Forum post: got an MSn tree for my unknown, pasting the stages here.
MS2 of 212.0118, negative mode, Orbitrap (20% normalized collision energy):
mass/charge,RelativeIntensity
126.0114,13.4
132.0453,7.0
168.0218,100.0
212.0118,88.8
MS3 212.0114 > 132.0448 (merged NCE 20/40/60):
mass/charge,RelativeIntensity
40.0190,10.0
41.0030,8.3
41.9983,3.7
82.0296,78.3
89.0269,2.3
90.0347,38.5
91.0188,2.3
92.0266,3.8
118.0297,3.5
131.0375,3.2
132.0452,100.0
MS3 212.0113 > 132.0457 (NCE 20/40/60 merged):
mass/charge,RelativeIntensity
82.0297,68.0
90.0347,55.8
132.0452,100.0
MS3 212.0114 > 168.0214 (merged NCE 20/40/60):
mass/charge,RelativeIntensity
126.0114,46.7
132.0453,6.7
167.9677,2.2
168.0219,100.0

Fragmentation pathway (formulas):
C9H7ClNO3- -(CHClO2)-> C8H6NO-
C9H7ClNO3- -(CHClO2)-> C8H6NO-
C9H7ClNO3- -(CO2)-> C8H7ClNO-
ADDUCT	[M-H]-
FORMULA	C9H8ClNO3
SMILES	CC(=O)Nc1ccc(C(=O)O)c(Cl)c1
